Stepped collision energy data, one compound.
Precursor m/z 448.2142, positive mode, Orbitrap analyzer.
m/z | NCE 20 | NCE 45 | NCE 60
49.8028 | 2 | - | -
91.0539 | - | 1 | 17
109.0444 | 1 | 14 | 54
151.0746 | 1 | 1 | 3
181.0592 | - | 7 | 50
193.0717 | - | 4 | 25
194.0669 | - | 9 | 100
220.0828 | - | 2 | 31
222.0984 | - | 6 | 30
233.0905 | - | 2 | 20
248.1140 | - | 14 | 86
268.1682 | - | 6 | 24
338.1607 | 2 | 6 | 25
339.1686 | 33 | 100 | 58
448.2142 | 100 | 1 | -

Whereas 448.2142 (C25H27FN5O2+) is the most intense fragment under gentle conditions, 194.0669 (C7H8N5O2+) prevails under harsh ones.
Which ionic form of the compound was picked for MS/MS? [M+H]+
What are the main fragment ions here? 339.1686 C18H21N5O2+; 338.1607 C18H20N5O2+; 248.1140 C11H14N5O2+; 233.0905 C10H11N5O2+; 222.0984 C9H12N5O2+; 220.0828 C9H10N5O2+; 194.0669 C7H8N5O2+; 181.0592 C6H7N5O2+
Neutral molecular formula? C25H26FN5O2
Can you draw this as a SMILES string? Cn1c(=O)[nH]c(=O)c2c1nc(N1CCC(Cc3ccccc3)CC1)n2Cc1ccccc1F
